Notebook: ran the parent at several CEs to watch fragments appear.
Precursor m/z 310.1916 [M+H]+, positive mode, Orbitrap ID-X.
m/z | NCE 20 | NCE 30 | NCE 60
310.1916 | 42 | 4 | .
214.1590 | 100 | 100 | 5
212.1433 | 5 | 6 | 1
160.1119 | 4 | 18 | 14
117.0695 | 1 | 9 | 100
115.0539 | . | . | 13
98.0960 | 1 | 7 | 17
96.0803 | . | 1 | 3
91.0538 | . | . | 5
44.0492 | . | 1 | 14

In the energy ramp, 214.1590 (C15H20N+) starts as the base peak and 117.0695 (C9H9+) ends as it.
{"fragments": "214.1590 C15H20N+; 160.1119 C11H14N+; 117.0695 C9H9+; 115.0539 C9H7+; 98.0960 C6H12N+; 44.0492 C2H6N+", "formula": "C19H23N3O", "smiles": "c1cnc(OCC2CCCN(C3Cc4ccccc4C3)C2)nc1"}
